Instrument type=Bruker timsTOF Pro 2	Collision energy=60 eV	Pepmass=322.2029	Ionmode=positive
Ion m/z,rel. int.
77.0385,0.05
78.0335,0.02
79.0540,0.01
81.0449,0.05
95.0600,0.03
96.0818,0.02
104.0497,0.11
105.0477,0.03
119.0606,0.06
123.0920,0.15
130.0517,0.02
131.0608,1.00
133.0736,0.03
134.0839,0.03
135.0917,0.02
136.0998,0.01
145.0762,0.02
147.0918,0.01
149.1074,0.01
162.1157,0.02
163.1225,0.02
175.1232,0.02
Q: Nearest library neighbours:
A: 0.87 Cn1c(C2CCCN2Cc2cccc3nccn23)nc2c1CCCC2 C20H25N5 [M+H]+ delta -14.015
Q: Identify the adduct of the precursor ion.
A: [M+H]+
Q: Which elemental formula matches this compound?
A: C19H23N5
Q: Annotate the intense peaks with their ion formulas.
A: 131.0608 C8H7N2+; 123.0920 C7H11N2+; 119.0606 C7H7N2+; 104.0497 C7H6N+; 81.0449 C4H5N2+
Q: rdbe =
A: 11
Q: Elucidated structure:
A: c1cc(CN2CCCC2c2nc3c([nH]2)CCCC3)n2ccnc2c1
Q: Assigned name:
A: 2-[1-({imidazo[1,2-a]pyridin-5-yl}methyl)pyrrolidin-2-yl]-4,5,6,7-tetrahydro-1H-1,3-benzodiazole
